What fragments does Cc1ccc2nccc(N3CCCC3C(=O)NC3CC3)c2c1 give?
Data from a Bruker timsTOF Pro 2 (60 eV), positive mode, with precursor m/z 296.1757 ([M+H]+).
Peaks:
115.0543:53 116.0618:30 117.0575:32 129.0580:22 142.0656:138 143.0736:341 155.0702:24 157.0892:677 168.0688:308 169.0767:815 171.0912:48 182.0846:32 183.0923:999 196.0990:30 211.1235:54
Collision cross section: 170.2
